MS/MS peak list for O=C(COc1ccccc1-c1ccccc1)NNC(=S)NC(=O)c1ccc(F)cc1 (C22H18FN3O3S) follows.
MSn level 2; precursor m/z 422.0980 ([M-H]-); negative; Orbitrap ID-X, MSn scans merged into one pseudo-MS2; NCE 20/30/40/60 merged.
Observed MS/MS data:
above 30% of base peak: 169.0650. 5-30%: 57.9750 / 68.0013 [C2N2O-] / 93.0342 [C6H5O-] / 115.0549 / 141.0705 / 163.0305. below 5%: 41.9982 [CNO-] / 65.0394 [C5H5-] / 138.0351 / 204.0100 / 205.0128 / 209.0595 / 252.0233.
